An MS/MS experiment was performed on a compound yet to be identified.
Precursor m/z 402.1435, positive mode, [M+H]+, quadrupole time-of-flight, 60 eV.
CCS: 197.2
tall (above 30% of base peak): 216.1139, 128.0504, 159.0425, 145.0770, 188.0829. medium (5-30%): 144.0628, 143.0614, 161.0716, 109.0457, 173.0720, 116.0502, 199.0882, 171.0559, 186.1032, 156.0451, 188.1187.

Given [M+H]+, one obtains M = 402.1435 - 1.0073 = 401.1362 Da.
Taking C21H18F3N3O2 from the 139 candidates at 10 ppm (+2.8 ppm error, RDBE 13).
Key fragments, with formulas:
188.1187 C11H14N3+, loss of C10H5F3O2
159.0425 C8H6F3+, loss of C13H13N3O2
Answer: C21H18F3N3O2, CCNC(=O)c1cc(NC(=O)Cc2ccc(C(F)(F)F)cc2)nc2ccccc12
